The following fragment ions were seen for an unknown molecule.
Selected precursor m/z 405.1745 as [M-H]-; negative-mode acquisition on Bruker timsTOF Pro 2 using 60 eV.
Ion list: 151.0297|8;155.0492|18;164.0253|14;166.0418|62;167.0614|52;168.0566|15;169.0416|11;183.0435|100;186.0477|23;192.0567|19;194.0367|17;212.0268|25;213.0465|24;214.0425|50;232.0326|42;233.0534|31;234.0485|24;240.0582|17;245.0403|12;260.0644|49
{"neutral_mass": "406.1816", "fragments": "260.0644 C13H8F2N3O-, 232.0326 C11H4F2N3O-, 214.0425 C11H5FN3O-", "formula": "C20H24F2N4O3", "smiles": "COCC(O)CN1CCC(Nc2c(C#N)cnc3ccc(OC(F)F)cc23)CC1"}
